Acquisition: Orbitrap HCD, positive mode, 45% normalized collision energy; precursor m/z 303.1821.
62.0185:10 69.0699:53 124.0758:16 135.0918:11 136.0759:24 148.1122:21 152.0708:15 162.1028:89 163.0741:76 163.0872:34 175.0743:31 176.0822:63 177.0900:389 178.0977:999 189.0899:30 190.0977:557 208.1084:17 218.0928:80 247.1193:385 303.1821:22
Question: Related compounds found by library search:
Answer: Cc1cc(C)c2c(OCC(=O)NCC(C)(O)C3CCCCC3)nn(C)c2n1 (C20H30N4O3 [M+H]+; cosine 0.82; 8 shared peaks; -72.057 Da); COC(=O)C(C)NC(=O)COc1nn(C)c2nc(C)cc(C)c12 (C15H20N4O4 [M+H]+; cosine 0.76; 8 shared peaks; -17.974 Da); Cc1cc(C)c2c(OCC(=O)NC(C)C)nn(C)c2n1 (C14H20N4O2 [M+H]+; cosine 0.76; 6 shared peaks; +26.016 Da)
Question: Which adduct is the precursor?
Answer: [M+H]+
Question: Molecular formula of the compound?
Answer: C16H22N4O2
Question: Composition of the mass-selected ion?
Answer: C16H23N4O2+
Question: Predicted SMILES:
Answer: Cc1cc(C)c2c(OCC(=O)N3CCC3(C)C)nn(C)c2n1
